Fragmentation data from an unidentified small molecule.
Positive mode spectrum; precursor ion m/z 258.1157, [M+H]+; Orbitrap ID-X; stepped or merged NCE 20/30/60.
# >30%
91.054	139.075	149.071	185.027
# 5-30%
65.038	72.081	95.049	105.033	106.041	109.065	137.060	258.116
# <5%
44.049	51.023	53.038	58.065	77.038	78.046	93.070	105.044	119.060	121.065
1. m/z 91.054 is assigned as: C7H7+
2. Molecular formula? C12H19NO3S
3. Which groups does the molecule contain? methoxy; sulfonamide; benzene ring
4. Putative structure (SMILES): CCN(CC)S(=O)(=O)c1ccc(OC)c(C)c1
